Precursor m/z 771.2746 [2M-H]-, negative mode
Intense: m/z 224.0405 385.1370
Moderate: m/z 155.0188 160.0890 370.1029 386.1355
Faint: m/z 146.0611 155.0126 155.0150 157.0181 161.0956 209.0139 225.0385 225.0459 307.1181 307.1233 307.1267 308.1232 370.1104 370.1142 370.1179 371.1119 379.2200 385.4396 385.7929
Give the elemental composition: C19H22N4O3S. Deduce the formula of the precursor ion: C38H43N8O6S2-. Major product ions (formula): 160.0890 C9H10N3-. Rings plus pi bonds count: 11. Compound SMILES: n1(C)nc(C)c2c(C(=O)NC(C)c3ccc(S(C)(=O)=O)cc3)cc(C)nc21. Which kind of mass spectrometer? Bruker timsTOF Pro 2. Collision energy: 60 eV. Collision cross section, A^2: 265.6.
